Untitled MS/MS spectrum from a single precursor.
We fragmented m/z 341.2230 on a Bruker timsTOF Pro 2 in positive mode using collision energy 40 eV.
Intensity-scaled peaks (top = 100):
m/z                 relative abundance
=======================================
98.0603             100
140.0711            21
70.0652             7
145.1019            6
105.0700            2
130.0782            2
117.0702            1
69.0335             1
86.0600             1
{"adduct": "[M+H]+", "neutral_mass": "340.2151", "precursor_ion": "C21H29N2O2+", "fragments": "145.1019 C11H13+, 140.0711 C7H10NO2+, 98.0603 C5H8NO+, 70.0652 C4H8N+", "diagnostic_ions": "70.0652 = pyrrolinium (proline/pyrrolidine immonium)", "formula": "C21H28N2O2", "rdbe": "9", "groups": "amide; lactam; benzene ring", "smiles": "Cc1ccccc1C1CC(N(C(=O)CCN2CCCC2=O)C2CC2)C1"}
